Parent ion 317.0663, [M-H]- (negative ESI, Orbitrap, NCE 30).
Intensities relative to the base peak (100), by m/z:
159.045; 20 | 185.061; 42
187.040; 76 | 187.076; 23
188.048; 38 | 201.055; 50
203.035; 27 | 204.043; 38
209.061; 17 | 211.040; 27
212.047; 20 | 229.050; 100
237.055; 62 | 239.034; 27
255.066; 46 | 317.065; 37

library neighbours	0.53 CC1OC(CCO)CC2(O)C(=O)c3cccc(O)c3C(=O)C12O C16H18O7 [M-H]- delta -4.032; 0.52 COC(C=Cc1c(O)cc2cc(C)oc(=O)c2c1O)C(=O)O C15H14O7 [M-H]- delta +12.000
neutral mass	318.0740
formula	C16H14O7
rdbe	10
class	Naphthopyranones
np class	Polyketides; Naphthalenes; Naphthoquinones
groups	carboxylic acid; ketone; phenol; benzene ring; epoxide
name	Nanaomycin E
smiles	CC1OC(CC(=O)O)CC23OC12C(=O)c1c(O)cccc1C3=O
